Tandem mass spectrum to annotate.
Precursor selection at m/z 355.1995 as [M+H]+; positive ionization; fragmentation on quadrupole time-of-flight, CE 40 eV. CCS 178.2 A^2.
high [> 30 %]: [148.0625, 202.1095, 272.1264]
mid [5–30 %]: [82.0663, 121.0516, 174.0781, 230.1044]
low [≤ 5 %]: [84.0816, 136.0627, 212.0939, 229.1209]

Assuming [M+H]+, what neutral mass results? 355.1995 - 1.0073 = 354.1922 Da.
Within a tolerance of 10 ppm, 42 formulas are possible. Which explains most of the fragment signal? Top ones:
C19H25F3N2O +0.9 ppm, 99%
C17H22N8O +1.6 ppm, 100%
C14H23FN8O2 -1.6 ppm, 100%
C21H26N2O3 -6.0 ppm, 100%
Fragment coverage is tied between C17H22N8O and C21H26N2O3; the assignment is C17H22N8O (+1.6 ppm, RDBE 11).
Fragment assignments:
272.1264 C12H14N7O+, loss of C5H9N
202.1095 C10H12N5+, loss of C7H11N3O
174.0781 C8H8N5+, loss of C9H15N3O
148.0625 C6H6N5+, loss of C11H17N3O
121.0516 C5H5N4+, loss of C12H18N4O
82.0663 C5H8N+, loss of C12H15N7O
Fragment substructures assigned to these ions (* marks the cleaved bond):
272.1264 *c1noc(C2CCN(c3ccc4nncn4n3)CC2)n1
202.1095 *C1CCN(c2ccc3nncn3n2)CC1
121.0516 *c1ccc2nncn2n1
82.0663 *C1(N)CCCC1
We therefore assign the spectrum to NC1(c2noc(C3CCN(c4ccc5nncn5n4)CC3)n2)CCCC1, a compound of formula C17H22N8O.
